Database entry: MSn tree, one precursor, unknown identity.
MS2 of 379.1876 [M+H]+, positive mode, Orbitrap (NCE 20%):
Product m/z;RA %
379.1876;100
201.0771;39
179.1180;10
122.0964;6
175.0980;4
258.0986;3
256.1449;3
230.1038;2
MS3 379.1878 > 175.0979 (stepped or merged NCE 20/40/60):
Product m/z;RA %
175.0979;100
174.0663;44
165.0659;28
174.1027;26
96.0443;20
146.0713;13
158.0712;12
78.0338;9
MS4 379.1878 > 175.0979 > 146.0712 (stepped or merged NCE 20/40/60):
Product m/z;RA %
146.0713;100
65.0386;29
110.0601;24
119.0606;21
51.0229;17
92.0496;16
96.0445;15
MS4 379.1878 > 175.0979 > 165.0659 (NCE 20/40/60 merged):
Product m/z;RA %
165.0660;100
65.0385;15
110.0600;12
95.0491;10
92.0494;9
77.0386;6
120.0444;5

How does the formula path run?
C20H23N6O2+ -(C11H12N2O2)-> C9H11N4+ -(CH3N)-> C8H8N3+
Empirical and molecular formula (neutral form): C20H22N6O2
Identify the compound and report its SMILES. Cc1cccc(C)c1NC(=O)CNC(=O)NCc1ccnc(-n2ccnc2)c1
